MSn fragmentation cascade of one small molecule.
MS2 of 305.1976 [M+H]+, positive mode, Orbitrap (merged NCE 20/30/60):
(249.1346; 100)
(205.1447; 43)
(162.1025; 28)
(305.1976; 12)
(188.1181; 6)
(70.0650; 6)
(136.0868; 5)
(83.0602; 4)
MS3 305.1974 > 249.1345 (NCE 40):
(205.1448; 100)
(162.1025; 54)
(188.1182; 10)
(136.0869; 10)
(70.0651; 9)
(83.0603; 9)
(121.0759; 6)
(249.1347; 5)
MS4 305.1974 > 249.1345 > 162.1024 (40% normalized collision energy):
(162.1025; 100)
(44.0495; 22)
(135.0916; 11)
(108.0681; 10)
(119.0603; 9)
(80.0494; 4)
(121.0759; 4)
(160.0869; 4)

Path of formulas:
C16H25N4O2+ -(C4H8)-> C12H17N4O2+ -(C3H5NO2)-> C9H12N3+
Which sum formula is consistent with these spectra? C16H24N4O2. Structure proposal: CC(C)(C)OC(=O)N1CCN(c2ccc(C3CC3)nn2)CC1.
